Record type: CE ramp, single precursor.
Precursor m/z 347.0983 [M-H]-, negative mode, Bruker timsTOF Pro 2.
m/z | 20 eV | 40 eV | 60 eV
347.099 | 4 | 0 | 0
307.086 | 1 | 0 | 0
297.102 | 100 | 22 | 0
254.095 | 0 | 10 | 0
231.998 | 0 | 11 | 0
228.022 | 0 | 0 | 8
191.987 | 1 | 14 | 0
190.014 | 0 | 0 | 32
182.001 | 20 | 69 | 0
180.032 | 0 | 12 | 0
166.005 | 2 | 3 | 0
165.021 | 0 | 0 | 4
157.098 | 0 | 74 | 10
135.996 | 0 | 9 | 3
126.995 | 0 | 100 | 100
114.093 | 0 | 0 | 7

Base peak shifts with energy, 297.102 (C14H18ClN2O3-) first, then 126.995 (C6H4ClO-) at the top of the ramp.
Formula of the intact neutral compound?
C15H19ClF2N2O3
Q: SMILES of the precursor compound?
CCC1COCCN1C(=O)NCc1cc(Cl)ccc1OC(F)F
State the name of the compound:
N-{[5-chloro-2-(difluoromethoxy)phenyl]methyl}-3-ethylmorpholine-4-carboxamide
